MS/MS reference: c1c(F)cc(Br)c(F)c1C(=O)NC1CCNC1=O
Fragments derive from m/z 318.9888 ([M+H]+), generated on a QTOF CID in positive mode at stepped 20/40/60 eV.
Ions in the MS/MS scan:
84.045 140 C4H6NO+
112.012 258 C6H2F2+
190.931 407 C6H2BrF2+
217.941 65 C7H3BrF2N+
218.926 999 C7H2BrF2O+
243.957 36 C9H5BrF2N+
261.968 42 C9H7BrF2NO+
272.984 83 C10H8BrF2N2+
300.979 635 C11H8BrF2N2O+
318.990 341 C11H10BrF2N2O2+
Ion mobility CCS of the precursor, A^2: 157.7
